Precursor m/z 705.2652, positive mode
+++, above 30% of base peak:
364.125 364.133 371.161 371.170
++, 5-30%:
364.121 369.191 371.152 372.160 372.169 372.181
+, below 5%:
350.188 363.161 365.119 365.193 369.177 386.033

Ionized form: [2M+Na]+
What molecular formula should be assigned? C18H19N3O4
Formula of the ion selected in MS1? C36H38N6NaO8+
MS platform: Bruker timsTOF Pro 2
Collision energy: 20 eV
Collision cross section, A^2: 256.8
